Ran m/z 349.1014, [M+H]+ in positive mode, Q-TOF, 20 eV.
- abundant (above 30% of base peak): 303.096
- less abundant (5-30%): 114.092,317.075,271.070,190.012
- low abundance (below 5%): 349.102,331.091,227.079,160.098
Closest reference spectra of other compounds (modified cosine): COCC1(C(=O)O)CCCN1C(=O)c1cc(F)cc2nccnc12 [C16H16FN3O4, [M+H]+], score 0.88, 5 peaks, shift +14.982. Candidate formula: C14H15F3N2O5. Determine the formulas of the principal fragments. 331.091 C14H14F3N2O4+; 317.075 C13H12F3N2O4+; 303.096 C13H14F3N2O3+; 271.070 C12H10F3N2O2+; 190.012 C7H3F3NO2+; 114.092 C6H12NO+. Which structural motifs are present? carboxylic acid, amide, methoxy, pyridine, pyrrolidine, trifluoromethyl. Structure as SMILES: c1(C(=O)N2CCCC2(COC)C(=O)O)ccc(C(F)(F)F)[nH]c1=O.
